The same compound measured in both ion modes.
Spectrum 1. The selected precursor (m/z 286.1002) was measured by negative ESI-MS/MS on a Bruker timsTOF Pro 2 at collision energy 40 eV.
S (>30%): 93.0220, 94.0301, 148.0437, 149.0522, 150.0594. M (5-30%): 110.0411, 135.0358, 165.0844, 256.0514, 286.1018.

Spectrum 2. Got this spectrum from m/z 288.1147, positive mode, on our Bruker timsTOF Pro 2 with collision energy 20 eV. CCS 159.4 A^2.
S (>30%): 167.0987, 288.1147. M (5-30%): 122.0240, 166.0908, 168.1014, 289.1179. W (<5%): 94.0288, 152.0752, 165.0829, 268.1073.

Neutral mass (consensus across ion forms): 287.1075 from 286.1002 as [M-H]-, 287.1074 from 288.1147 as [M+H]+
Formula: C15H14FN3O2. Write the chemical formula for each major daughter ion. from the [M-H]- precursor, 150.0594 C8H7FN2-, 149.0522 C8H6FN2-, 148.0437 C8H5FN2-, 94.0301 C5H4NO-, 93.0220 C5H3NO-. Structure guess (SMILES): CN1CCN(C(=O)c2ncccc2O)c2ccc(F)cc21. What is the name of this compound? 2-(6-fluoro-4-methyl-1,2,3,4-tetrahydroquinoxaline-1-carbonyl)pyridin-3-ol.
